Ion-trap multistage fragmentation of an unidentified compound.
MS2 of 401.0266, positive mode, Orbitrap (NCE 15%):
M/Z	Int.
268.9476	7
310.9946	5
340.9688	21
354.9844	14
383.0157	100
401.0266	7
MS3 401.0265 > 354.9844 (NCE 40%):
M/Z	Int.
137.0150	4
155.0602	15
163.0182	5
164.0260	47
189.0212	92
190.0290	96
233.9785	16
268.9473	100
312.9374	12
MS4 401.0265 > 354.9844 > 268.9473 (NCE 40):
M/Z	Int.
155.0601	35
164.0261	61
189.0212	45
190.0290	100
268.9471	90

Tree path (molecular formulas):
C16H19BrClN2O3+ -(C2H6O)-> C14H13BrClN2O2+ -(C4H6O2)-> C10H7BrClN2+
adduct	[M+H]+
formula	C16H18BrClN2O3
smiles	CCOC(=O)c1nc(Br)n(C(C)C)c1C(O)c1ccc(Cl)cc1
